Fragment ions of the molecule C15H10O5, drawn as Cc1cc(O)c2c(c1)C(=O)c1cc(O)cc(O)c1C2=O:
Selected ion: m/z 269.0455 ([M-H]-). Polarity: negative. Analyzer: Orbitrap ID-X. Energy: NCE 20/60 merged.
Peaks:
tall at m/z 269.0445 [C15H9O5-].
medium at m/z 241.0499 [C14H9O4-],225.0551 [C14H9O3-].
short at m/z 240.0422 [C14H8O4-],224.0473 [C14H8O3-],213.0552 [C13H9O3-],210.0317 [C13H6O3-],197.0602 [C13H9O2-],185.0603 [C12H9O2-],182.0369 [C12H6O2-],181.0655 [C13H9O-],180.0577 [C13H8O-],171.0448.
